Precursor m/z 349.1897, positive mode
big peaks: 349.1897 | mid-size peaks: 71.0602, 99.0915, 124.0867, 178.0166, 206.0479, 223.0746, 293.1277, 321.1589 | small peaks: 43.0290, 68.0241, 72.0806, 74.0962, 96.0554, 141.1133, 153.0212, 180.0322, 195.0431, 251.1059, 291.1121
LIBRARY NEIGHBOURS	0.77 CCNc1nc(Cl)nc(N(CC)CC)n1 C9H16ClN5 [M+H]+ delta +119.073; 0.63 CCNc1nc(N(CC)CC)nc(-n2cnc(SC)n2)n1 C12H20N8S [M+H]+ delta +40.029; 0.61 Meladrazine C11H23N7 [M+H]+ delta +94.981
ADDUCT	[M+H]+
FORMULA	C17H25ClN6
FRAGMENTS	321.1589 C15H22ClN6+; 293.1277 C13H18ClN6+; 74.0962 C4H12N+; 72.0806 C4H10N+
SMILES	CCN(CC)c1nc(Nc2ccc(Cl)cc2)nc(N(CC)CC)n1
INSTRUMENT	Orbitrap ID-X
COLLISION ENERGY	merged NCE 20/60
